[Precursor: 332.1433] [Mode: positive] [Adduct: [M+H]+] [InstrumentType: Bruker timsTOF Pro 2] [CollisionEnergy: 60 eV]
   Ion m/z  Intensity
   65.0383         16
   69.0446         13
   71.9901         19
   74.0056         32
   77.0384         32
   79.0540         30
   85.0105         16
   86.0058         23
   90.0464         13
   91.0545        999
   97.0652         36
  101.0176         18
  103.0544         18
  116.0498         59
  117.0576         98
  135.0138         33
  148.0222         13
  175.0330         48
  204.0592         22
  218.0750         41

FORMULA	C17H21N3O2S
FRAGMENTS	218.0750 C11H12N3S+; 175.0330 C9H7N2S+; 91.0545 C7H7+
SMILES	c1ccc(Cc2nnc(N3CCOC(C4CCCO4)C3)s2)cc1
